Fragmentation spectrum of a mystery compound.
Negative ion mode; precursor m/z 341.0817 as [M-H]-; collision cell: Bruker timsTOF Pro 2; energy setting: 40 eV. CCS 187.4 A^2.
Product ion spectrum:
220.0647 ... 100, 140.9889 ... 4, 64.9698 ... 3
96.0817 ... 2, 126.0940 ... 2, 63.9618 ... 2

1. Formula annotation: C14H18N2O6S
2. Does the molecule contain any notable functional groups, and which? carboxylic acid; sulfonamide; pyridine; morpholine
3. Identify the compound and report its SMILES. O=C(O)c1ccc(S(=O)(=O)N2CCOC3(CCOCC3)C2)cn1
